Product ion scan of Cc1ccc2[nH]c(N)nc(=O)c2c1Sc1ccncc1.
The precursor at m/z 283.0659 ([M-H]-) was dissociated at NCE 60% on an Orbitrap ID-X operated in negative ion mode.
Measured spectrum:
Product m/z | rel_int | ion
----- | ----- | -----
240.059 | 10.6 | C13H10N3S-
224.028 | 6.5 | C12H6N3S-
189.012 | 64.1 | C9H5N2OS-
162.025 | 40.1 | C8H6N2S-
161.017 | 78.6 | C8H5N2S-
148.010 | 7.3 | 
134.007 | 9.3 | 
118.041 | 45.8 | 
110.007 | 100.0 | C5H4NS-
57.975 | 40.9 | 
41.998 | 7.4 | CNO-
